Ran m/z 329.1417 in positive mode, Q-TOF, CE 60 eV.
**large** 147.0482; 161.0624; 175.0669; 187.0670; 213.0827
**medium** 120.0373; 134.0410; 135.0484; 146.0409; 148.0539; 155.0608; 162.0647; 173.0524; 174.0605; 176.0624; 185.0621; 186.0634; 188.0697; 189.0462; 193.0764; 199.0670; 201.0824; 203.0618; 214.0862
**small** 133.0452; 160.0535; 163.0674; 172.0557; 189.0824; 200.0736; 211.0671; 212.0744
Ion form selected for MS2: [M+H]+
Q: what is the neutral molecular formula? C17H17FN4O2
What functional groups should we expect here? methoxy, benzene ring, pyridine, pyrrolidine, aryl fluoride
Annotation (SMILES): COC1CC(c2nnc(C)o2)N(c2ccnc3cc(F)ccc23)C1
